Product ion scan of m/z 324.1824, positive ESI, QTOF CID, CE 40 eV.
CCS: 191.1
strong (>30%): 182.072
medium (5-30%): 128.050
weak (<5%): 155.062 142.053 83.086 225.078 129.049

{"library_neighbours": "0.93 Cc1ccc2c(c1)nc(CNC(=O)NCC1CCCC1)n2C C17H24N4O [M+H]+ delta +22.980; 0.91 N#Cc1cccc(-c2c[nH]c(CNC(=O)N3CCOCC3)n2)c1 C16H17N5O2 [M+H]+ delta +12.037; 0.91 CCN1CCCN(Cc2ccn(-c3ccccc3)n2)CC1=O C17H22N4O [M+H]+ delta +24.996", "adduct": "[M+H]+", "formula": "C18H21N5O", "groups": "nitrile, urea, benzene ring, imidazole", "smiles": "n1c(-c2cccc(C#N)c2)c[nH]c1CNC(=O)NC1CCCCC1", "name": "3-{[4-(3-cyanophenyl)-1H-imidazol-2-yl]methyl}-1-cyclohexylurea"}
